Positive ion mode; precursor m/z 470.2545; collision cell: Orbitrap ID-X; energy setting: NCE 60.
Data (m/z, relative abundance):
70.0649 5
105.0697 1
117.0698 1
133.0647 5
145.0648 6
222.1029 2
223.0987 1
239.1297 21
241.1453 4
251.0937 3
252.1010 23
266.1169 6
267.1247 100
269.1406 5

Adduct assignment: [M+H]+. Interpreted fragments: 269.1406 C15H17N4O+, 267.1247 C15H15N4O+, 239.1297 C14H15N4+, 133.0647 C9H9O+, 70.0649 C4H8N+. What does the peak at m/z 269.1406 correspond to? C15H17N4O+. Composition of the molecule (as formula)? C28H31N5O2. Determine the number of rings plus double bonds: 16. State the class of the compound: Organoheterocyclic compounds / Pyrrolopyrimidines. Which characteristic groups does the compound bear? lactam; phenol; tertiary amine; aniline nitrogen; benzene ring; pyrrolidine; pyrimidine. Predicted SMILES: CC1(C)C(=O)N(C2CCc3c(O)cccc32)c2nc(Nc3cccc(CN4CCCC4)c3)ncc21.
